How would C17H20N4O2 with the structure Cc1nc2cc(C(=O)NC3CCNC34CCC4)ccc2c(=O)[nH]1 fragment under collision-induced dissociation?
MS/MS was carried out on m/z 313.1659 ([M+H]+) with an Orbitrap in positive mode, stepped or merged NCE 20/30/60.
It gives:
82.065:172 110.096:668 118.029:245 159.055:108 187.050:592 204.077:114 284.140:195 313.166:999
